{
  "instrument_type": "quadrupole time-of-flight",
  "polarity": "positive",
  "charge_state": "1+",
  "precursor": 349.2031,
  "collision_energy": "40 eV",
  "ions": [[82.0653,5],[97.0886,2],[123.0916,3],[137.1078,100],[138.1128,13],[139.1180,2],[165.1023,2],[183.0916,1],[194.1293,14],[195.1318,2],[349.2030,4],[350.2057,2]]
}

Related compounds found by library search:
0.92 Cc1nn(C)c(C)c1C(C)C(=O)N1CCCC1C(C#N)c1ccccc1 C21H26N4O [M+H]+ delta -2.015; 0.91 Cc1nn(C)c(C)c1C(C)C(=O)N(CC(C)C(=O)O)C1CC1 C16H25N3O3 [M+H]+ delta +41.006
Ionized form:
[M+H]+
Exact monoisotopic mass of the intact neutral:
348.1950
Formula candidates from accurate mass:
C18H25FN4O2 (-0.9 ppm), C21H24N4O (+2.3 ppm), C17H29FO6 (+2.9 ppm); 33 CHNOPSFCl formulas within 10 ppm
From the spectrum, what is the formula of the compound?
C21H24N4O
Structure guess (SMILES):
Cc1nn(C)c(C)c1C(C)C(=O)N1CC=C(c2ccc(C#N)cc2)CC1
